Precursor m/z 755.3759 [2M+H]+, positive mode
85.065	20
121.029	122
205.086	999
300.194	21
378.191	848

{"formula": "C20H27NO6", "rdbe": "8", "smiles": "O=C(O)CCN(C(=O)c1ccc(OCC2CCCO2)cc1)C1CCOCC1", "instrument": "Bruker timsTOF Pro 2", "collision_energy": "stepped 20/40/60 eV", "ccs": "278.7"}
